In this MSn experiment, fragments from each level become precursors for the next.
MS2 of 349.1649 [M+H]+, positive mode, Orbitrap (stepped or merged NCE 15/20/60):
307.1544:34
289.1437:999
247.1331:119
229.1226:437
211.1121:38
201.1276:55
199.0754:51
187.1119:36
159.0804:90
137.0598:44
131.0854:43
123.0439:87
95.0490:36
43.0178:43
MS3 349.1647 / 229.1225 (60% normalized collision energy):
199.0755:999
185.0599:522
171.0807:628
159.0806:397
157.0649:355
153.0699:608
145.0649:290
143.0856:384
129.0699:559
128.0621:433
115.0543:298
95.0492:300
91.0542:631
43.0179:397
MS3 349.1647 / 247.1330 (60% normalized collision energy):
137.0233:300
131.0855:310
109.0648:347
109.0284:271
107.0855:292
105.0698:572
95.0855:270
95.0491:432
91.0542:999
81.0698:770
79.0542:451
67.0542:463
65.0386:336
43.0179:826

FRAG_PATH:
C19H25O6+, minus C4H8O4 gives C15H17O2+
C19H25O6+, minus C4H6O3 gives C15H19O3+
Formula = C19H24O6
Smiles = CC(=O)OC1CCC(C)C2(C)C(OC(C)=O)c3c(C)coc3C(=O)C12
